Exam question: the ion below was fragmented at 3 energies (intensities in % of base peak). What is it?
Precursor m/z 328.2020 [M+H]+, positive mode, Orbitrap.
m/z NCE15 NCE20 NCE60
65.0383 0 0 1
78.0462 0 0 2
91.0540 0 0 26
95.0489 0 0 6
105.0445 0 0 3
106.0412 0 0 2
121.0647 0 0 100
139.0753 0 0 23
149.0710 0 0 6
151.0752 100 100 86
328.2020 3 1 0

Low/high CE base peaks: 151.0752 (C9H11O2+) / 121.0647 (C8H9O+).
Question: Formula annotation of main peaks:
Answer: 151.0752 C9H11O2+, 139.0753 C8H11O2+, 121.0647 C8H9O+, 91.0540 C7H7+
Question: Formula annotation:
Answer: C19H25N3O2
Question: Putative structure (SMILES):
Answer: COc1ccc(CN2CCN(Cc3ccncc3)CC2)c(OC)c1
Question: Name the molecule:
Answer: 1-(2,4-dimethoxybenzyl)-4-(pyridin-4-ylmethyl)piperazine
